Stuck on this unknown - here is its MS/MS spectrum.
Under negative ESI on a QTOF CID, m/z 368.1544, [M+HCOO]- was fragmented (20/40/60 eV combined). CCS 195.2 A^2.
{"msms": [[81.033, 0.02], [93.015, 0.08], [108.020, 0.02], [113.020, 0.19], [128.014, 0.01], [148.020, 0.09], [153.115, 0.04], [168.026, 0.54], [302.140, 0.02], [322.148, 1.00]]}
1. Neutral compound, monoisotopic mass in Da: 323.1558
2. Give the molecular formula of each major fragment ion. 322.148 C15H18F2N5O-; 168.026 C8H4F2NO-; 148.020 C8H3FNO-; 113.020 C6H3F2-; 93.015 C6H2F-
3. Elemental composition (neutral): C15H19F2N5O
4. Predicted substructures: tertiary amine, urea, benzene ring, pyrazole, aryl fluoride
5. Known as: 1-[(2,5-difluorophenyl)methyl]-3-{1-[2-(dimethylamino)ethyl]-1H-pyrazol-4-yl}urea
6. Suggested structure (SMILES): CN(C)CCn1cc(NC(=O)NCc2cc(F)ccc2F)cn1
